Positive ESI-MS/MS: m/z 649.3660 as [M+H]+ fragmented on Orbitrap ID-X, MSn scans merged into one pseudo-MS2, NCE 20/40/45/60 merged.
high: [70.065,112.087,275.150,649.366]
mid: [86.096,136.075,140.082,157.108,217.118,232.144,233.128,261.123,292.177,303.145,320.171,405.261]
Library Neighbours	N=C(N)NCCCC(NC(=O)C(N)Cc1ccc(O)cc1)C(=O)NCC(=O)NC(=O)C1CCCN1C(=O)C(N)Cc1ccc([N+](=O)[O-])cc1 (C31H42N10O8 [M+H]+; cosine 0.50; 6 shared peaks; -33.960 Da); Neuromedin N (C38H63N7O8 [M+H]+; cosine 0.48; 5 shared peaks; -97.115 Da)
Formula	C30H48N8O8
Class	Polypeptides
Smiles	CC(C)CC(NC(=O)C(Cc1ccc(O)cc1)NC(=O)C(N)CCCN=C(N)N)C(=O)N1CCCC1C(=O)NC(C(=O)O)C(C)O
Name	proctolin
